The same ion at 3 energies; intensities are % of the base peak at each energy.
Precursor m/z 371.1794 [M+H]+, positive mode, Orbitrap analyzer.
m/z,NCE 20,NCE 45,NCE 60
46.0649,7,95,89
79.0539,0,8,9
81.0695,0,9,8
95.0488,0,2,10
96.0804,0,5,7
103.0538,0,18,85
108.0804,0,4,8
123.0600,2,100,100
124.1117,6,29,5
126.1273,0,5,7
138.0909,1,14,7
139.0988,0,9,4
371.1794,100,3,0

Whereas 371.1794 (C18H28FN2O3S+) is the most intense fragment under gentle conditions, 123.0600 (C8H8F+) prevails under harsh ones.
Q: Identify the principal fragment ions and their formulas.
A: 138.0909 C8H12NO+, 124.1117 C8H14N+, 123.0600 C8H8F+, 103.0538 C8H7+, 46.0649 C2H8N+
Q: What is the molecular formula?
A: C18H27FN2O3S
Q: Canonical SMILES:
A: CN(C)C1CCC2C(C1)OCCN2S(=O)(=O)CCc1ccc(F)cc1
